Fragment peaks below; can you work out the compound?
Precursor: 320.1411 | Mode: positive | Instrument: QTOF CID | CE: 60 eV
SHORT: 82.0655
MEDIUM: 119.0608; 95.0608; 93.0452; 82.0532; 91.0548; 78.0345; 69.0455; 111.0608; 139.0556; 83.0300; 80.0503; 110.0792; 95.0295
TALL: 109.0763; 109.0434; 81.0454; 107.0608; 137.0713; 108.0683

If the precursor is [M+H]+, then M = 320.1411 - 1.0073 = 319.1338 Da.
Elemental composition C16H18FN3O3 (+1.9 ppm, RDBE 9), picked from 43 formulas within 10 ppm.
Annotated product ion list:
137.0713 C7H9N2O+, loss of C9H10FNO2
109.0763 C6H9N2+, loss of C10H10FNO3
109.0434 C7H6F+, loss of C9H13N3O3; fluorobenzyl
108.0683 C6H8N2+, loss of C10H11FNO3
107.0608 C6H7N2+, loss of C10H12FNO3
Substructure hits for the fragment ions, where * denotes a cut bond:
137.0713 *C1(c2ncc[nH]2)CCOC1
109.0434 *c1cc(C)ccc1F
Hit: 2-(2-fluoro-5-methylphenoxy)-N-[3-(1H-imidazol-2-yl)oxolan-3-yl]acetamide, C16H18FN3O3, Cc1ccc(F)c(OCC(=O)NC2(c3ncc[nH]3)CCOC2)c1
